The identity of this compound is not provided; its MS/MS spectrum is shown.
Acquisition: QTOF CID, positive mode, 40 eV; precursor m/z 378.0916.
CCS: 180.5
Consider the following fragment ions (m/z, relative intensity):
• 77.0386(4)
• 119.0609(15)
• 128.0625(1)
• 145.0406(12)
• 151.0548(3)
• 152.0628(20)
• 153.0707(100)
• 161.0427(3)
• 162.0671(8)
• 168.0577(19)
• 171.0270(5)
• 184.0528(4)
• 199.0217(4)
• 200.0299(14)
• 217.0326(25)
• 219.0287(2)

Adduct [M+H]+ -> M = 378.0916 - 1.0073 = 377.0843 Da
Formula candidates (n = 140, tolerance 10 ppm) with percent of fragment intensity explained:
C13H15N9OS2 +0.6 ppm, 100%
C17H16FN3O4S -0.6 ppm, 100%
C15H10F3N7O2 -1.3 ppm, 100%
C20H15N3O3S +2.4 ppm, 100%
C12H11N9O6 +2.9 ppm, 100%
C20H15N3O3S or C12H11N9O6? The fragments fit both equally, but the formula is C20H15N3O3S (+2.4 ppm, RDBE 15).
The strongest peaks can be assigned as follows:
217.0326 C12H9O2S+, loss of C8H7N3O
199.0217 C12H7OS+, loss of C8H9N3O2
171.0270 C11H7S+, loss of C9H9N3O3
162.0671 C8H8N3O+, loss of C12H8O2S
153.0707 C12H9+, loss of C8H7N3O3S
152.0628 C12H8+, loss of C8H8N3O3S
145.0406 C8H5N2O+, loss of C12H11NO2S
119.0609 C7H7N2+, loss of C13H9NO3S
77.0386 C6H5+, loss of C14H11N3O3S; phenyl
Q: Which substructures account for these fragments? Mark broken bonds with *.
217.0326 *S(=O)(=O)c1ccccc1-c1ccccc1
162.0671 *Nc1nnc(-c2ccccc2)o1
153.0707 *c1ccccc1-c1ccccc1
152.0628 *c1ccccc1-c1ccccc1
The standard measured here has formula C20H15N3O3S and structure O=S(=O)(Nc1nnc(-c2ccccc2)o1)c1ccccc1-c1ccccc1.
